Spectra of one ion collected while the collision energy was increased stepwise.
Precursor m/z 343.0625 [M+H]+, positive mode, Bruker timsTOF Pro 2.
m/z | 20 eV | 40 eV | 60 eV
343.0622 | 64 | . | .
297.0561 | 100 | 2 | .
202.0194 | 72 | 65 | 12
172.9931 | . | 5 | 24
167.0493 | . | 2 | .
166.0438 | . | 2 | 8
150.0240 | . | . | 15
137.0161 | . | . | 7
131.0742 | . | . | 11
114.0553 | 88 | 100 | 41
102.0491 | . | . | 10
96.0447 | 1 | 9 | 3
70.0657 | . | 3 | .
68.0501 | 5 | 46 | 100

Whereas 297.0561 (C14H15Cl2N2O+) is the most intense fragment under gentle conditions, 68.0501 (C4H6N+) prevails under harsh ones.
{"formula": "C15H16Cl2N2O3", "smiles": "O=C(O)C1CCC(C(=O)N2CCc3c(ccc(Cl)c3Cl)C2)N1", "name": "(2S,5R)-5-(5,6-dichloro-1,2,3,4-tetrahydroisoquinoline-2-carbonyl)pyrrolidine-2-carboxylic acid"}
